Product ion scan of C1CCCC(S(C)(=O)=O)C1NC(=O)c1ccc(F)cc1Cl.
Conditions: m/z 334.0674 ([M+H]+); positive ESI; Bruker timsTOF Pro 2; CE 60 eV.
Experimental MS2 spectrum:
<peaks>
128.991 [100.0] C6H3ClF+
156.986 [83.4] C7H3ClFO+
156.998 [19.3]
108.985 [17.3]
93.014 [2.4] C6H2F+
74.016 [2.0]
</peaks>
